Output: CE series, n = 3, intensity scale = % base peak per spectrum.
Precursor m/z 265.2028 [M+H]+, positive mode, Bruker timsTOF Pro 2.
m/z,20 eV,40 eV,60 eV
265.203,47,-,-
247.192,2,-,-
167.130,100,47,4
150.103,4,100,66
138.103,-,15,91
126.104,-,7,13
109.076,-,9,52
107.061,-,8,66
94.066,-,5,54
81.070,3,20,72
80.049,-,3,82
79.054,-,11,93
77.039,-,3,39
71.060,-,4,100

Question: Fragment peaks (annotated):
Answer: 167.130 C8H15N4+, 150.103 C8H12N3+, 138.103 C7H12N3+, 109.076 C6H9N2+, 107.061 C6H7N2+, 94.066 C6H8N+, 81.070 C6H9+, 80.049 C5H6N+
Question: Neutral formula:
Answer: C14H24N4O
Question: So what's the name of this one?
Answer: [1-({[2-(dimethylamino)-6-methylpyrimidin-4-yl]methyl}amino)cyclopentyl]methanol
Question: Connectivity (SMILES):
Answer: Cc1cc(CNC2(CO)CCCC2)nc(N(C)C)n1
